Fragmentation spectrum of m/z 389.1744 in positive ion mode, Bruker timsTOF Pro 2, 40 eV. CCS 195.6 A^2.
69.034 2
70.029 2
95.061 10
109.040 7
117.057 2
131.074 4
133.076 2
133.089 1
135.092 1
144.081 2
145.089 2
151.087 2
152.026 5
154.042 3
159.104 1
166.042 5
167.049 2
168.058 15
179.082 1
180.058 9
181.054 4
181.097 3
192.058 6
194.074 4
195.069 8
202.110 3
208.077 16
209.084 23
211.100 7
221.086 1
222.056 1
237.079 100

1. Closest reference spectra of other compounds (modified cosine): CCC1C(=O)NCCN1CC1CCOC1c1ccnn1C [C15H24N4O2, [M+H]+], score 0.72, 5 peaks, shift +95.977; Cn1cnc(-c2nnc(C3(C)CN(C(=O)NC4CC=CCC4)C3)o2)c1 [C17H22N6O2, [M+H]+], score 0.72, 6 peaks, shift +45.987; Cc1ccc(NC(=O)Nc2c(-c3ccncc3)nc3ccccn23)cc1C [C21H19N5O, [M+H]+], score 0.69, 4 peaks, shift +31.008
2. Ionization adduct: [M+H]+
3. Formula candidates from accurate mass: C20H25ClN4O2 (+1.3 ppm), C10H23ClF2N10O2 (+2.4 ppm), C12H29ClN6O4S (+3.0 ppm), C20H30F2OS2 (-9.0 ppm); 106 CHNOPSFCl formulas within 10 ppm
4. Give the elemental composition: C20H25ClN4O2
5. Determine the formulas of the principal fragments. 237.079 C12H14ClN2O+, 211.100 C11H16ClN2+, 209.084 C11H14ClN2+, 195.069 C10H12ClN2+, 180.058 C10H11ClN+, 168.058 C9H11ClN+, 109.040 C5H5N2O+, 95.061 C5H7N2+
6. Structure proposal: C1CN(c2cc(Cl)ccc2C)CCN1C(=O)C1CCOC1c1cnn(C)c1
